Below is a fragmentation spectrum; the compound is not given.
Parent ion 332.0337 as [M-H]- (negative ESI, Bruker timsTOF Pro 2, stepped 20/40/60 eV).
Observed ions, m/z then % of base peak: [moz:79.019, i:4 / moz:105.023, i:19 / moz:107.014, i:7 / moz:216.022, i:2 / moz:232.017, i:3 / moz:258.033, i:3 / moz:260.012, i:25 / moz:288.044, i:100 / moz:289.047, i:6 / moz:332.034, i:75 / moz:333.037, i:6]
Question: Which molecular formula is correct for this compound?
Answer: C16H12ClNO5
Question: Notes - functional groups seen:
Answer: carboxylic acid, amide, benzene ring, aryl chloride
Question: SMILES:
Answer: O=C(Nc1cc(Cl)ccc1C(=O)O)c1ccc2c(c1)OCCO2
